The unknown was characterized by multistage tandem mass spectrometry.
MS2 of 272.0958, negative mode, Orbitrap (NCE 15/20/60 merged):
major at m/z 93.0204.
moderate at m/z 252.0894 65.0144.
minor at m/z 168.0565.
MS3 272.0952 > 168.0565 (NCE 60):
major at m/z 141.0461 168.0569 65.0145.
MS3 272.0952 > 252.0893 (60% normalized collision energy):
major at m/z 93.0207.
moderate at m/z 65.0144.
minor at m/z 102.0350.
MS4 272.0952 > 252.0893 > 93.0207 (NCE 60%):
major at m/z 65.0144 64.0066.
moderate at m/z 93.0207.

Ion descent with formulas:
C13H11FN5O- -(FH)-> C13H10N5O- -(C10H9NO)-> C3HN4-
1. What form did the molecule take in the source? [M-H]-
2. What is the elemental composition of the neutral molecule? C13H12FN5O
3. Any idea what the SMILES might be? CN(Cc1ccccc1F)C(=O)Cn1cnc(C#N)n1
